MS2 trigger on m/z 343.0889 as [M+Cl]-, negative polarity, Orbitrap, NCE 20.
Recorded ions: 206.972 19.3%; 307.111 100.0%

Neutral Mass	308.1195
Formula	C15H20N2O3S
Groups	amide, sulfonamide, benzene ring, pyrrolidine
Smiles	O=S(N)(=O)C1CCN(C(=O)C2(c3cccc(C)c3)CC2)C1
